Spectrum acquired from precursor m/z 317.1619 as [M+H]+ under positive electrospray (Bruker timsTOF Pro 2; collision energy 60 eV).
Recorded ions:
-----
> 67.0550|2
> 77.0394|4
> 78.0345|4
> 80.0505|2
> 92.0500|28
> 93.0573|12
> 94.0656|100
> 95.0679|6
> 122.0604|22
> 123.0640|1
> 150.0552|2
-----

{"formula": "C16H20N4O3", "groups": "amide, pyridine, pyrazole", "smiles": "n1(CC(=O)NC2CCOC2c2ccnn2C)ccc(C)cc1=O", "name": "N-[(2S,3S)-2-(1-methyl-1H-pyrazol-5-yl)oxolan-3-yl]-2-(4-methyl-2-oxo-1,2-dihydropyridin-1-yl)acetamide"}
